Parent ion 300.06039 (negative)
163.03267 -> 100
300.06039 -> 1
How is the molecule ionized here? [M-H]-
What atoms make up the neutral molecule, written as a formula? C15H12FN3OS
Inferred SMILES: c1(F)ccc(NC(=O)Nc2nc3ccc(C)cc3s2)cc1
Instrument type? Orbitrap ID-X
Energy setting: 20% (normalized)
